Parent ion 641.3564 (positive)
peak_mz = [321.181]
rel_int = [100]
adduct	[2M+H]+
formula	C17H24N2O4
instrument	Bruker timsTOF Pro 2
collision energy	20 eV
ccs	242.6
